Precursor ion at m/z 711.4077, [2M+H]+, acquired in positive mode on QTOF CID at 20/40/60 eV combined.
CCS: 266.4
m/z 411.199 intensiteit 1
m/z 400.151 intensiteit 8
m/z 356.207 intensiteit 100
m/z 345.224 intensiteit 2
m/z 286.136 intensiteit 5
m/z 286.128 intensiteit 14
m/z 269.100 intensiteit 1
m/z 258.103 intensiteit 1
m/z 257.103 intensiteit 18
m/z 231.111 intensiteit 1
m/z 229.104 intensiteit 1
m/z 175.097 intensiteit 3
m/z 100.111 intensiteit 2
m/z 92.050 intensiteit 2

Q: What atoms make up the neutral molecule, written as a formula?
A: C19H25N5O2
Q: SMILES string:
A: CCC(CC)N1CC(C(=O)Nc2cnn(Cc3ccccn3)c2)CC1=O
Q: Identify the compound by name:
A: 5-oxo-1-(pentan-3-yl)-N-{1-[(pyridin-2-yl)methyl]-1H-pyrazol-4-yl}pyrrolidine-3-carboxamide
